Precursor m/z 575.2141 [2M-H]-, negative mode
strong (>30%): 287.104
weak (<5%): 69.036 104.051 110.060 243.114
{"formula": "C15H16N2O4", "fragments": "287.104 C15H15N2O4-, 243.114 C14H15N2O2-, 104.051 C7H6N-", "rdbe": "9", "smiles": "Cc1noc(C)c1CC(=O)NCc1cccc(C(=O)O)c1", "instrument": "Bruker timsTOF Pro 2", "collision_energy": "20/40/60 eV combined", "ccs": "238.2"}
